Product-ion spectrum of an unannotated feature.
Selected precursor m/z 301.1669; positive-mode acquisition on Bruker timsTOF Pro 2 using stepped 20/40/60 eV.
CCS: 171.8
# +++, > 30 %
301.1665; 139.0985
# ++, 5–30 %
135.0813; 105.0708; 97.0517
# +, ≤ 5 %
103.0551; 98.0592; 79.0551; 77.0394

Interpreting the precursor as [M+H]+ gives M = 301.1669 - 1.0073, i.e. 300.1596 Da.
Of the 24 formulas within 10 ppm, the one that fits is C16H20N4O2 (+3.3 ppm, RDBE 9).
MS2 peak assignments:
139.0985 C6H11N4+, loss of C10H10O2
135.0813 C9H11O+, loss of C7H10N4O
105.0708 C8H9+, loss of C8H12N4O2
97.0517 C3H5N4+, loss of C13H16O2
Observed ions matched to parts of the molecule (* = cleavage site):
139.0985 *Nc1nnc2n1CCCC2
135.0813 *Cc1cc(C)ccc1OC
105.0708 *Cc1cc(C)ccc1*
Hence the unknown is C1CCCn2c1nnc2NC(=O)Cc1cc(C)ccc1OC, corresponding to C16H20N4O2.
